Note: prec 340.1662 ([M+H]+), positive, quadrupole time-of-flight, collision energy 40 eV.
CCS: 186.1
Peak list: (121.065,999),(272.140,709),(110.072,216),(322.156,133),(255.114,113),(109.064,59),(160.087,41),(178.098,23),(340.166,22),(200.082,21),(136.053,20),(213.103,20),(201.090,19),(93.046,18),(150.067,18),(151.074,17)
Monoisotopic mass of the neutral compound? 339.1583. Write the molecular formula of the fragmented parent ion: C19H22N3O3+. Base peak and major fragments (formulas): 322.156 C19H20N3O2+, 272.140 C15H18N3O2+, 255.114 C15H15N2O2+, 160.087 C9H10N3+, 121.065 C8H9O+, 110.072 C5H8N3+, 109.064 C7H9O+. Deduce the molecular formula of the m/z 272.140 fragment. C15H18N3O2+. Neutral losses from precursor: H2O (water) to 322.156. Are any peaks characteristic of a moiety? 121.065 = methoxybenzyl. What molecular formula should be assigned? C19H21N3O3. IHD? 11. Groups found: amide; methoxy; benzene ring; pyridine. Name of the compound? N-{5-[3-(4-methoxyphenyl)propanamido]pyridin-2-yl}cyclopropanecarboxamide. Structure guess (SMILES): COc1ccc(CCC(=O)Nc2ccc(NC(=O)C3CC3)nc2)cc1.
